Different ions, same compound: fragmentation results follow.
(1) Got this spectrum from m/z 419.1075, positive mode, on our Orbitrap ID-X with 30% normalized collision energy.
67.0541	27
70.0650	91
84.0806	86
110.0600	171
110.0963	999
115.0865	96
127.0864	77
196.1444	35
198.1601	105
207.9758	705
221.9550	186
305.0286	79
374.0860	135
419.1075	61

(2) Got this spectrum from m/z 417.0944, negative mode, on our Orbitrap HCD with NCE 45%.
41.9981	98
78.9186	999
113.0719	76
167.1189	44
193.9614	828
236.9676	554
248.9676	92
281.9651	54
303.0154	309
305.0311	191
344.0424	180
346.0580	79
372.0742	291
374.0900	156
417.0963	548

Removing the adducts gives 418.1002 from 419.1075 as [M+H]+; 418.1017 from 417.0944 as [M-H]-.
Determine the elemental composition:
C19H23BrN4O2
Fragment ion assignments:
from the [M+H]+ precursor, 374.0860 C18H21BrN3O+; 221.9550 C9H5BrNO+; 198.1601 C10H20N3O+; 110.0963 C7H12N+; 110.0600 C6H8NO+
Best-matching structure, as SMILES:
NC(=O)C1CCCN1C1CCN(C(=O)c2cc3c(Br)cccc3[nH]2)CC1
Molecule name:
1-[1-(4-bromo-1H-indole-2-carbonyl)piperidin-4-yl]pyrrolidine-2-carboxamide
